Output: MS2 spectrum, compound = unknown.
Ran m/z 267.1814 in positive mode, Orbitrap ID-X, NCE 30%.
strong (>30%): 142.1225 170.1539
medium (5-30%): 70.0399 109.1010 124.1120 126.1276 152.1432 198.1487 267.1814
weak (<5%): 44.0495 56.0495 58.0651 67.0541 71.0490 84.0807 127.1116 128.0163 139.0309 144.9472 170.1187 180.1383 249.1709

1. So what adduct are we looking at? [M+H]+
2. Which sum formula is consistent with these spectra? C13H22N4O2
3. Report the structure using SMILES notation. CCCC1(CO)CCCN1C(=O)C(C)n1cncn1
